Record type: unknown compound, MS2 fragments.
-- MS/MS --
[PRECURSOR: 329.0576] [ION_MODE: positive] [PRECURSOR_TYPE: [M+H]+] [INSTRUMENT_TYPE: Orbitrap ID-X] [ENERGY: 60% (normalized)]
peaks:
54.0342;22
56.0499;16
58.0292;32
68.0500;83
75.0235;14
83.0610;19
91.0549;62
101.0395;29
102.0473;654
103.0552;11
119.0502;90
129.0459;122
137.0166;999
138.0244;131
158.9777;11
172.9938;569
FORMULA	C13H14Cl2N4O2
SMILES	CC(NC(=O)Cn1cc(CO)nn1)c1ccc(Cl)cc1Cl
